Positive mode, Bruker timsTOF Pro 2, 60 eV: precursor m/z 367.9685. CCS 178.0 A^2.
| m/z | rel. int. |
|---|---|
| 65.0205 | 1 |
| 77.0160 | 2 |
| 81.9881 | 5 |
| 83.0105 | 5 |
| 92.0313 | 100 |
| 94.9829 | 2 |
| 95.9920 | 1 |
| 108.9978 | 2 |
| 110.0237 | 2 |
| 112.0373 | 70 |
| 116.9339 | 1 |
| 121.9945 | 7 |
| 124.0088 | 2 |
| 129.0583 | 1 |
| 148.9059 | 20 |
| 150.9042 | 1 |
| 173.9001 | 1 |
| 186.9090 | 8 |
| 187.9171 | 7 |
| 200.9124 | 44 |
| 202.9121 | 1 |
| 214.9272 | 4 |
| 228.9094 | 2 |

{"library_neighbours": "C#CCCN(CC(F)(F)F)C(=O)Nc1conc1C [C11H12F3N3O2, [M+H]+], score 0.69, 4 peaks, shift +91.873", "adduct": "[M+H]+", "formula": "C11H9BrF3N3OS", "groups": "tertiary amine, thiophene, trifluoromethyl, aryl bromide", "smiles": "FC(F)(F)CN1CC(c2nc(-c3cc(Br)cs3)no2)C1"}
